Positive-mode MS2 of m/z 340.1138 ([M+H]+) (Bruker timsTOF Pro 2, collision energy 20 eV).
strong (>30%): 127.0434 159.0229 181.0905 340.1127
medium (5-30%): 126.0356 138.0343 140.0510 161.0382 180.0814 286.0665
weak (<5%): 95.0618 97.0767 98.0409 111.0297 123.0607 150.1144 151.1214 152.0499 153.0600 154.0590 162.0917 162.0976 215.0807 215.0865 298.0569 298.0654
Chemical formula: C15H18FN3O3S. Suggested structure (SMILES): Cc1n[nH]c(C)c1S(=O)(=O)Nc1cc(F)ccc1OCC1CC1.
